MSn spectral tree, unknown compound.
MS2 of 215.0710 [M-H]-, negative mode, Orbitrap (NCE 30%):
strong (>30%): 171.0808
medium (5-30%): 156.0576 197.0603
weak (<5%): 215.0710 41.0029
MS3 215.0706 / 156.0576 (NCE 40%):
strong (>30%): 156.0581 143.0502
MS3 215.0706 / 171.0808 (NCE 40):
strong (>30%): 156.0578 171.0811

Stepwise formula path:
C13H11O3-, minus C2H3O2 gives C11H8O-
C13H11O3-, minus CO2 gives C12H11O-
1. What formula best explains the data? C13H12O3
2. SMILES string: O=C(O)CCc1ccc2ccccc2c1O
